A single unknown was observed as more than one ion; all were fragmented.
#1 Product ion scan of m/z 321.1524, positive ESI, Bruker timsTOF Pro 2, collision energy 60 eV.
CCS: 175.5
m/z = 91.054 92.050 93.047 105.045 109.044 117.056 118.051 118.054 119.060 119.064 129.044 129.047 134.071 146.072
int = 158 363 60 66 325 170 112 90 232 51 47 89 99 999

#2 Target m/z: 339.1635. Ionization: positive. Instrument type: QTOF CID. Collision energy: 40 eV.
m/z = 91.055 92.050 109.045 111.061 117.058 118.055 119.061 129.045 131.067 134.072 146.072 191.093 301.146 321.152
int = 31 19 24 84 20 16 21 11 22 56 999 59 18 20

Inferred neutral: 338.1557 from 321.1524 as [M+H-H2O]+; 338.1562 from 339.1635 as [M+H]+
Predicted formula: C16H20F2N4O2. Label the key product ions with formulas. from the [M+H]+ precursor, 191.093 C9H11N4O+, 134.072 C7H8N3+, 111.061 C7H8F+. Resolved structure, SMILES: C(NC(=O)Cn1nc(C)c2cccnc21)C1(O)CCC(F)(F)CC1.
